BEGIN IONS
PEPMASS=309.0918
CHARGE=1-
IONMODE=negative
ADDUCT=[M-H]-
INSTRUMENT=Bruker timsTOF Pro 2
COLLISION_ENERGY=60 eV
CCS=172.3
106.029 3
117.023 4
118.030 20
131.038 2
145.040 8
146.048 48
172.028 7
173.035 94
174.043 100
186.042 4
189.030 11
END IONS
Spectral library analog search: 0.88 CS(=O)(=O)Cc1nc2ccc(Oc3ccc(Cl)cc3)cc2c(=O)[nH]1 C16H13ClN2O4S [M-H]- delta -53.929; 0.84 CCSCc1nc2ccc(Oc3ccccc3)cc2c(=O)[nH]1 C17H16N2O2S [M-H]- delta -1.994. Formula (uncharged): C14H18N2O4S. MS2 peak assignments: 174.043 C9H6N2O2-, 173.035 C9H5N2O2-, 172.028 C9H4N2O2-, 146.048 C8H6N2O-, 145.040 C8H5N2O-. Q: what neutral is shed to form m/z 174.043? C5H11O2S. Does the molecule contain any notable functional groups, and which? sulfone; methoxy; benzene ring; pyrimidine. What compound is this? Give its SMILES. CCCCS(=O)(=O)Cc1nc2ccc(OC)cc2c(=O)[nH]1.
